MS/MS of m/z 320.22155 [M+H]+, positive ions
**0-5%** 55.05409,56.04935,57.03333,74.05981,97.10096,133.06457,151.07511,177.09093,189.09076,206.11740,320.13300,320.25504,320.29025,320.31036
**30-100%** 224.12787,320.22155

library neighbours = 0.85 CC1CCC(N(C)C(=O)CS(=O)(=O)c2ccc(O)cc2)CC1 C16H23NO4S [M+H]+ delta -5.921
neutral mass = 319.2147
candidate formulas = C17H31F2NS (-0.8 ppm), C14H30ClN5O (+1.2 ppm), C19H29NO3 (-1.5 ppm); 6 CHNOPSFCl formulas within 5 ppm
formula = C19H29NO3
smiles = CCC(=O)c1ccc(OCC(O)CNC2CCCCCC2)cc1
instrument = Orbitrap ID-X
collision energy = 20% (normalized)
